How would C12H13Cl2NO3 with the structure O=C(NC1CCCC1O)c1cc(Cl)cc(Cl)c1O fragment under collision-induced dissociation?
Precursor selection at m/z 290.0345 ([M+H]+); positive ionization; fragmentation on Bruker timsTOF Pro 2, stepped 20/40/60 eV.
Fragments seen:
intense (30-100%): 84.0808 [C5H10N+], 132.9611 [C5H3Cl2+], 188.9511 [C7H3Cl2O2+]
moderate (5-30%): 67.0543 [C5H7+], 205.9776 [C7H6Cl2NO2+], 272.0244 [C12H12Cl2NO2+], 290.0347 [C12H14Cl2NO3+]
CCS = 159.8
